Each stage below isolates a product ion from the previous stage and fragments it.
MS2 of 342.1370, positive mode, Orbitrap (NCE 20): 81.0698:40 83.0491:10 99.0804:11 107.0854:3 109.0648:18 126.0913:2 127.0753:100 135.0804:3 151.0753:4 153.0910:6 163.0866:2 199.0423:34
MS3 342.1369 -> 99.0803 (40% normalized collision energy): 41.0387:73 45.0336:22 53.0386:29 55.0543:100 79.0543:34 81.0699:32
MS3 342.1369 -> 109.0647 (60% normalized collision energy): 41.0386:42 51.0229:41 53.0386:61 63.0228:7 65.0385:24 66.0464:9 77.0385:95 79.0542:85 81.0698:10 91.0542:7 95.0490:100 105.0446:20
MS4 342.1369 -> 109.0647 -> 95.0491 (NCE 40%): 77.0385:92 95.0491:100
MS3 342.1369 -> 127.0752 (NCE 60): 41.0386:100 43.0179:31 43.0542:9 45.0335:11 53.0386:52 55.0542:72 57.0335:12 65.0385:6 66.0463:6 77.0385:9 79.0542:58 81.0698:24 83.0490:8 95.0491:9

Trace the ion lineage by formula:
C16H24NO5S+ -(C10H13NO4S)-> C6H11O+
C16H24NO5S+ -(C9H15NO4S)-> C7H9O+ -(CH2)-> C6H7O+
C16H24NO5S+ -(C9H13NO3S)-> C7H11O2+
{"adduct": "[M+H]+", "formula": "C16H23NO5S", "smiles": "C1CCOCCC1C(=O)NS(=O)(=O)c1ccc(OC)c(C)c1C"}
